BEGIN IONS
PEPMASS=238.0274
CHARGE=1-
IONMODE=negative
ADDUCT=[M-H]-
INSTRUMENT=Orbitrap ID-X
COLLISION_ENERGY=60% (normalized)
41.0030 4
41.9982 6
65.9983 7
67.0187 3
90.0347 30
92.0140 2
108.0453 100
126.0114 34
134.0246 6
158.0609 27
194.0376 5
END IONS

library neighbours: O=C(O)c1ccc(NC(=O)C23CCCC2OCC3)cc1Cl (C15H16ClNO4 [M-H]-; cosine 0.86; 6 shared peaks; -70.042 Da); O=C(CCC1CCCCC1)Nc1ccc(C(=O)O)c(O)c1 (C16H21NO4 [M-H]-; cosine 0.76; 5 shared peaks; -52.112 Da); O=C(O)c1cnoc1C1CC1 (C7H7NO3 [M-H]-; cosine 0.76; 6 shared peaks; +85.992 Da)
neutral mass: 239.0349
candidate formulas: C9H12ClF2NS (-0.1 ppm), C10H10NO4P (-0.3 ppm), C11H10ClNO3 (-1.0 ppm), C7H8F3N3OS (+2.8 ppm), C5H11ClN5O2P (+3.3 ppm); 10 CHNOPSFCl formulas within 5 ppm
formula: C11H10ClNO3
fragments: 126.0114 C6H5ClN-, 108.0453 C6H6NO-, 90.0347 C6H4N-
smiles: O=C(O)c1ccc(NC(=O)C2CC2)cc1Cl
